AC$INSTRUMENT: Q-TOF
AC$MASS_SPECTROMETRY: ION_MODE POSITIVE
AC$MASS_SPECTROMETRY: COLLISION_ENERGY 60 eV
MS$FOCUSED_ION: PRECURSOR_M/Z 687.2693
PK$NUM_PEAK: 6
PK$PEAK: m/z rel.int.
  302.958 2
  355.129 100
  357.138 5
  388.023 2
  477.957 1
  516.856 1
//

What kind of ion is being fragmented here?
[2M+Na]+
Formula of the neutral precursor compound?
C17H21ClN4O
Give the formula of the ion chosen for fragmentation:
C34H42Cl2N8NaO2+
Determine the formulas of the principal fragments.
355.129 C17H21ClN4NaO+
